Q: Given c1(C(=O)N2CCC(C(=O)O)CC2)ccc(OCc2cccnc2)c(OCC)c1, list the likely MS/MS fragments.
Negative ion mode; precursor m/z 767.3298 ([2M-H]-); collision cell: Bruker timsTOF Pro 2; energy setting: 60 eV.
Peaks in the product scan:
m/z 136.055;3, 192.067;4, 218.081;10, 246.114;100, 383.162;59
Collision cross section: 273.0
